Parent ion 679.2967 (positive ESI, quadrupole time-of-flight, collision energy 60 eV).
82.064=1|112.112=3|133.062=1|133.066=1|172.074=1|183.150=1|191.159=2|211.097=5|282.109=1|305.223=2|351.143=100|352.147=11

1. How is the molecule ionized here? [2M+Na]+
2. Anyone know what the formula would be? C17H20N4O3
3. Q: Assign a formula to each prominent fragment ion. 351.143 C17H20N4NaO3+
4. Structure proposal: Cc1cc(C)cc(C(=O)NC2CC(C(=O)O)CC2n2ccnn2)c1
